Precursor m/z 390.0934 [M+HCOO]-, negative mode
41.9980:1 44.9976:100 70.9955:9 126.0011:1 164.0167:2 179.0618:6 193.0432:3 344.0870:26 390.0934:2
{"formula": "C17H16FN3O2S", "fragments": "344.0870 C17H15FN3O2S-; 193.0432 C9H9N2OS-", "groups": "urea, benzene ring, furan, thiazole, aryl fluoride", "smiles": "Cc1nc(-c2ccco2)sc1CNC(=O)NCc1ccc(F)cc1", "instrument": "Orbitrap ID-X", "collision_energy": "stepped or merged NCE 15/20/60"}
